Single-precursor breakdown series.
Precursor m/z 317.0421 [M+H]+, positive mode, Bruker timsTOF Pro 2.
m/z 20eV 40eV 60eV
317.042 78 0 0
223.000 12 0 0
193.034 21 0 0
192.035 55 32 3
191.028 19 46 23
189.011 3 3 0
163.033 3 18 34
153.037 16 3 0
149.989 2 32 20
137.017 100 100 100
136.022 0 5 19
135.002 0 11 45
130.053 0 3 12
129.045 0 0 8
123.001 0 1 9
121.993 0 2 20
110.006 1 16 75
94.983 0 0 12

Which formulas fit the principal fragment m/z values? 223.000 C9H7N2OS2+; 192.035 C9H8N2OS+; 191.028 C9H7N2OS+; 163.033 C8H7N2S+; 153.037 C8H9OS+; 149.989 C6H2N2OS+; 137.017 C6H5N2S+; 136.022 C7H6NS+
So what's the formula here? C15H12N2O2S2
2D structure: N#Cc1ccsc1N1CCC(Sc2ccccc2O)C1=O
What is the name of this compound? 2-{3-[(2-hydroxyphenyl)sulfanyl]-2-oxopyrrolidin-1-yl}thiophene-3-carbonitrile
